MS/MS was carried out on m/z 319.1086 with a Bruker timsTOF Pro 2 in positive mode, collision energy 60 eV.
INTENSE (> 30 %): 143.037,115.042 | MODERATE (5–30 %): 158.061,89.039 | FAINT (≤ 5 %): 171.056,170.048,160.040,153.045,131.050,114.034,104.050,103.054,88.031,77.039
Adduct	[M+H-H2O]+
Neutral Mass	336.1110
Precursor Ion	C19H15N2O3+
Fragments	158.061 C10H8NO+, 143.037 C9H5NO+, 115.042 C8H5N+
Diagnostic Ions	77.039 = phenyl
Formula	C19H16N2O4
Rdbe	13
Groups	amide; benzene ring; pyridine
Smiles	O=C(Cn1ccc(=O)c2ccccc21)NCc1ccc2c(c1)OCO2
